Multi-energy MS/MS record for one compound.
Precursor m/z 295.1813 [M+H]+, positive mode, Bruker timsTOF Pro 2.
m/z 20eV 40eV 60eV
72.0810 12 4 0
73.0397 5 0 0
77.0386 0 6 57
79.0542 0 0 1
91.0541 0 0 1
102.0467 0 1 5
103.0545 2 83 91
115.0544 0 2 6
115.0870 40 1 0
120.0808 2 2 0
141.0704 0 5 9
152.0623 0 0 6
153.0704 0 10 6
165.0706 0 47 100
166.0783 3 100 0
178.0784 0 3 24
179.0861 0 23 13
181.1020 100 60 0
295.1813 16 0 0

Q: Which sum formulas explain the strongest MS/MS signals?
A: 181.1020 C14H13+, 179.0861 C14H11+, 178.0784 C14H10+, 115.0870 C5H11N2O+, 103.0545 C8H7+, 77.0386 C6H5+, 72.0810 C4H10N+
Q: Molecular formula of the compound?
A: C19H22N2O
Q: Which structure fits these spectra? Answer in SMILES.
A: C(NC(=O)NC(Cc1ccccc1)c1ccccc1)C1CC1
Q: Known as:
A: 3-(cyclopropylmethyl)-1-(1,2-diphenylethyl)urea
